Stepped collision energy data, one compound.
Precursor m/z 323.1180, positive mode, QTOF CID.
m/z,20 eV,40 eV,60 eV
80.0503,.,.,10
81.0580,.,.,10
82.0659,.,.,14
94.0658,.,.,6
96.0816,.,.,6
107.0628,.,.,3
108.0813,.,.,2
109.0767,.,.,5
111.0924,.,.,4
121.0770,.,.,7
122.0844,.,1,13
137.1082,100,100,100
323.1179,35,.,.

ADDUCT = [M+H]+
FRAGMENTS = 137.1082 C8H13N2+, 122.0844 C7H10N2+, 80.0503 C5H6N+
FORMULA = C14H18N4O3S
SMILES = Cc1nn(C)c(C)c1C(C)C(=O)NCc1nc(C(=O)O)cs1
